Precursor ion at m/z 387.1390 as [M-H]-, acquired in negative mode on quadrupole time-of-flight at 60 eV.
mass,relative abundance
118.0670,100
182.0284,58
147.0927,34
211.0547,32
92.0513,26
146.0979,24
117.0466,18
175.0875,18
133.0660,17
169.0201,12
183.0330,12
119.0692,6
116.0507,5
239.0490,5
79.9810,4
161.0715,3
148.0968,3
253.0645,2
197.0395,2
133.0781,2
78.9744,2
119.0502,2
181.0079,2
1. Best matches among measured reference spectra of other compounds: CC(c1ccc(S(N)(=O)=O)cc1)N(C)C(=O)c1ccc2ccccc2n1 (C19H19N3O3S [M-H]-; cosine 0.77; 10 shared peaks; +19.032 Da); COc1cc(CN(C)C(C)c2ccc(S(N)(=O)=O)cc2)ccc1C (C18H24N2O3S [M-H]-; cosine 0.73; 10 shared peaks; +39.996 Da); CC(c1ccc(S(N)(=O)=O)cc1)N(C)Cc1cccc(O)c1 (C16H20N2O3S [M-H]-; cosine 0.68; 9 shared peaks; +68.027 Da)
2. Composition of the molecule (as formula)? C20H24N2O4S
3. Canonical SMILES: CC(c1ccc(S(N)(=O)=O)cc1)N(C)C(=O)COc1ccc2c(c1)CCC2
